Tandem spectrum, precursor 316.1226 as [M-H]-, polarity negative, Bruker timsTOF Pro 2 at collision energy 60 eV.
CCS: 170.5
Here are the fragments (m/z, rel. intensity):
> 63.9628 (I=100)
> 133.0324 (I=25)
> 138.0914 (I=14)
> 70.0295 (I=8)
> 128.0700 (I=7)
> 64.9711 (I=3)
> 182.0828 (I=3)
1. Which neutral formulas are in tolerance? C9H22Cl2FN7 (+0.3 ppm), C14H23NO5S (+0.6 ppm), C9H18F3N5O4 (-3.8 ppm), C16H25Cl2NO (-4.6 ppm), C14H24ClN3OS (-9.4 ppm); 43 CHNOPSFCl formulas within 10 ppm
2. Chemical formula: C14H23NO5S
3. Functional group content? carboxylic acid; amide; sulfone; pyrrolidine
4. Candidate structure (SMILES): CC1(C(=O)O)CCN(C(=O)CCS(=O)(=O)C2CCCC2)C1
5. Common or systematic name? 1-[3-(cyclopentanesulfonyl)propanoyl]-3-methylpyrrolidine-3-carboxylic acid
